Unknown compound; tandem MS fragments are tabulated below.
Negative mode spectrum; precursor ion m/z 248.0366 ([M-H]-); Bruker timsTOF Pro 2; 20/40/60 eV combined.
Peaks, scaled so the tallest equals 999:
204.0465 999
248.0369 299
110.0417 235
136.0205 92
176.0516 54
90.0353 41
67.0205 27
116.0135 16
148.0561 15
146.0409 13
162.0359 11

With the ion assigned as [M-H]-, the free molecule has mass 248.0366 + 1.0073 = 249.0439.
Taking C12H8FNO4 from the 26 candidates at 10 ppm (+0.6 ppm error, RDBE 9).
Which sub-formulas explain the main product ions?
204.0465 C11H7FNO2-, loss of carbon dioxide (CO2)
176.0516 C10H7FNO-, loss of C2O3
136.0205 C7H3FNO-, loss of C5H4O3
110.0417 C6H5FN-, loss of C6H2O4
90.0353 C6H4N-, loss of C6H3FO4
Portions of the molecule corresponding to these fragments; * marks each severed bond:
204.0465 *c1ccc(F)cc1NC(=O)c1ccoc1
110.0417 *Nc1cc(F)ccc1*
Name: 4-fluoro-2-(furan-3-amido)benzoic acid; Formula: C12H8FNO4; SMILES: O=C(Nc1cc(F)ccc1C(=O)O)c1ccoc1
